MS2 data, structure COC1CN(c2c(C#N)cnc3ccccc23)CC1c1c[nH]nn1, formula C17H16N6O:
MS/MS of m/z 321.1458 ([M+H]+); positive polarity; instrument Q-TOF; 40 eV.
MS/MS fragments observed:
168.069:39[C11H8N2+] 170.072:39[C10H8N3+] 180.058:14 181.066:22 182.072:100[C11H8N3+] 194.073:40[C12H8N3+] 196.085:26 211.075:21 220.088:29[C14H10N3+] 226.098:21[C13H12N3O+] 234.103:25[C15H12N3+]
Collision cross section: 177.0
